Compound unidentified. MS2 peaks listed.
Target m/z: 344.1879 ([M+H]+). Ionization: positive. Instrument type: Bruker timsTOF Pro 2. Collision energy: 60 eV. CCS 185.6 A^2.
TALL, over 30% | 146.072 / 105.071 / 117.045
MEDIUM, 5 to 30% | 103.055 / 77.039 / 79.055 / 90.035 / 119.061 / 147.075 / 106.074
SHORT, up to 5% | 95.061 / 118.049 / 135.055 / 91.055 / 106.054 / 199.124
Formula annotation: C21H21N5. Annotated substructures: nitrile, benzene ring, pyridine, imidazole. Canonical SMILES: Cc1cc(C#N)cc(N2CCc3c(ncn3CCc3ccccc3)C2)n1. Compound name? 2-methyl-6-[1-(2-phenylethyl)-1H,4H,5H,6H,7H-imidazo[4,5-c]pyridin-5-yl]pyridine-4-carbonitrile.
